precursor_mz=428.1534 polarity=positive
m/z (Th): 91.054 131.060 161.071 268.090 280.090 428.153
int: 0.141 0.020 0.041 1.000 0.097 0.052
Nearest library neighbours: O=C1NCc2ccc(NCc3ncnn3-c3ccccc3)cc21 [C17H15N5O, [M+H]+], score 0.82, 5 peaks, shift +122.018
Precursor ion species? [M+H]+
Formulas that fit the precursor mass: C23H23ClFN3O2 (-0.4 ppm), C24H21N5OS (-1.3 ppm), C18H23ClF5N3O (+2.7 ppm), C12H26Cl2F3N7O2 (-3.7 ppm); 88 CHNOPSFCl formulas within 5 ppm
Molecular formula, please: C24H21N5OS
Product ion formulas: 280.090 C16H14N3S+, 268.090 C15H14N3S+, 161.071 C9H9N2O+, 91.054 C7H7+
What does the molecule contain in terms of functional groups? nitrile; thioether; benzene ring; pyridine
Which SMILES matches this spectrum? c1(Cn2c(SCc3c(C)[nH]c(=O)c(C#N)c3C)nnc2-c2ccccc2)ccccc1
MS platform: Orbitrap ID-X
Which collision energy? NCE 20%
